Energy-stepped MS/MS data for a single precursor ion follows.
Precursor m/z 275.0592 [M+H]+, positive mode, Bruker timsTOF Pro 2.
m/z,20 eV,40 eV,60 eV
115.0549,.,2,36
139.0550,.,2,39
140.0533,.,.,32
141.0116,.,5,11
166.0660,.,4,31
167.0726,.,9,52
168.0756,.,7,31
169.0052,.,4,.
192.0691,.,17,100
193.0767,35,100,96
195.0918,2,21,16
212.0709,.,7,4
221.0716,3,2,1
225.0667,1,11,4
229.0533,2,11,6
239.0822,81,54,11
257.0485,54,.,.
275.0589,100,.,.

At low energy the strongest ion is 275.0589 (C14H12ClN2O2+), but at high energy 192.0691 (C13H8N2+) outgrows it.
Formula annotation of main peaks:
257.0485 C14H10ClN2O+, 239.0822 C14H11N2O2+, 229.0533 C13H10ClN2+, 225.0667 C13H9N2O2+, 195.0918 C13H11N2+, 193.0767 C13H9N2+, 192.0691 C13H8N2+, 141.0116 C7H6ClO+
Molecular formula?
C14H11ClN2O2
Structure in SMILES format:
CC(=Cc1ccc(C(=O)O)cc1Cl)c1cnccn1
